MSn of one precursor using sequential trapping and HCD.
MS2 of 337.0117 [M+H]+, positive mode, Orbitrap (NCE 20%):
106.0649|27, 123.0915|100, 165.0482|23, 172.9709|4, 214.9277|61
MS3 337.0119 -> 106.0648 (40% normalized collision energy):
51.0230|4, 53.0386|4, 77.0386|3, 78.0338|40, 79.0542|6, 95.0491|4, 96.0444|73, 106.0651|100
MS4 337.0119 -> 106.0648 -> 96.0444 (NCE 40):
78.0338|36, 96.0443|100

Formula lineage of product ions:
C13H14BrN4S+ -(C6H6BrN3S)-> C7H8N+
- Empirical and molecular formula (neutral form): C13H13BrN4S
- Putative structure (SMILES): SC(=NCCc1ccccn1)Nc1ccc(Br)cn1
